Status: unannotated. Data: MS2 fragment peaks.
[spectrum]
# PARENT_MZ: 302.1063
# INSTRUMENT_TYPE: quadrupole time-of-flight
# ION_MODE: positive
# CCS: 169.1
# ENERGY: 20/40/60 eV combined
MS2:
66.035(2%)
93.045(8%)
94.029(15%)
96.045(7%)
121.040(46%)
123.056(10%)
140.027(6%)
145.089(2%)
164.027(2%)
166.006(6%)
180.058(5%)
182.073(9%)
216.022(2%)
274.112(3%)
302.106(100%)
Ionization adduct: [M+H]+. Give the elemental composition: C16H16ClN3O. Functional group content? amide; benzene ring; pyrimidine; aryl chloride. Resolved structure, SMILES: Cc1ncncc1C(=O)N1CCCCc2ccc(Cl)cc21.
